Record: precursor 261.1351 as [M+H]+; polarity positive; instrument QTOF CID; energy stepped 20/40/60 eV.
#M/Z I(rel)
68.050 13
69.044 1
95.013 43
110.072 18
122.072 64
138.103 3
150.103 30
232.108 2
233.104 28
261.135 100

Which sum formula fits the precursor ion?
C13H17N4O2+
Peak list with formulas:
233.104 C11H13N4O2+; 150.103 C8H12N3+; 122.072 C6H8N3+; 110.072 C5H8N3+; 95.013 C5H3O2+
Give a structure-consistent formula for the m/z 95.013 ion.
C5H3O2+
From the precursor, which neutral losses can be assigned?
C2H4 (ethylene) to 233.104
Elemental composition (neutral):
C13H16N4O2
Substructures:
amide; furan
2D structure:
Cn1c(CNC(=O)c2ccco2)nnc1C1CCC1
